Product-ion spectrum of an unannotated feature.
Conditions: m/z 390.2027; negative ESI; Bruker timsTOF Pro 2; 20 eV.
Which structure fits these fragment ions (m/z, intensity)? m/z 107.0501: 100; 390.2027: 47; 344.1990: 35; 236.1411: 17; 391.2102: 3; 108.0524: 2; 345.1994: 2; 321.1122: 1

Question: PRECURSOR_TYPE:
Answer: [M+HCOO]-
Question: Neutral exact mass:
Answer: 345.2052
Question: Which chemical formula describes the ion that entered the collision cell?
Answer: C20H28N3O5-
Question: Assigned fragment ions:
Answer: 344.1990 C19H26N3O3-, 236.1411 C12H18N3O2-, 107.0501 C7H7O-
Question: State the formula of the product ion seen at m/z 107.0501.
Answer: C7H7O-
Question: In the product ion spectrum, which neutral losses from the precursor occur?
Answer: CH2O2 (formic acid from the adduct) to 344.1990
Question: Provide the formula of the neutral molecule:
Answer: C19H27N3O3
Question: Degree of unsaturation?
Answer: 8
Question: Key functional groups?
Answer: urea; benzene ring
Question: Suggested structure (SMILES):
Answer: Cc1ccc(OCC(C)NC(=O)NC(C)Cc2c(C)noc2C)cc1
